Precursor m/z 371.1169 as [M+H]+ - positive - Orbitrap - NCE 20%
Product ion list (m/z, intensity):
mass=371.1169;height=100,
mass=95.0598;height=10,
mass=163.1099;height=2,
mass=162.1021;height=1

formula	C18H18N4O3S
smiles	O=c1ccc2cc(S(=O)(=O)N3CCN(c4ccccn4)CC3)ccc2[nH]1
name	6-{[4-(PYRIDIN-2-YL)PIPERAZIN-1-YL]SULFONYL}-1,2-DIHYDROQUINOLIN-2-ONE
